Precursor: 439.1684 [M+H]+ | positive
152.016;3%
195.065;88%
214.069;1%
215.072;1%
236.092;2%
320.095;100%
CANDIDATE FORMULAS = C24H26N2O4S (-0.5 ppm), C19H29F2O7P (-1.8 ppm), C17H28F6N2S2 (+3.0 ppm); 117 CHNOPSFCl formulas within 5 ppm
FORMULA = C24H26N2O4S
FRAGMENTS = 320.095 C16H18NO4S+; 195.065 C10H11O4+; 152.016 C7H6NOS+
SMILES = COc1cc(C(=O)NCC(c2cccs2)N2CCc3ccccc32)cc(OC)c1OC
INSTRUMENT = Orbitrap ID-X
COLLISION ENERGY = NCE 20
